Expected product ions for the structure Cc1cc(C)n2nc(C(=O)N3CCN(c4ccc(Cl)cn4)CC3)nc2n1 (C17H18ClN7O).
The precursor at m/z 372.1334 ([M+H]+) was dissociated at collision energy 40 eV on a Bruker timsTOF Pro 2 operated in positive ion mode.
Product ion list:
* 155.0374 -> 30
* 174.0780 -> 52
* 175.0618 -> 100
* 181.0538 -> 13
* 182.0487 -> 10
* 193.0720 -> 8
* 218.1041 -> 82
* 224.0590 -> 10
* 244.1199 -> 7
* 329.0911 -> 12
* 354.1236 -> 11
* 372.1333 -> 8
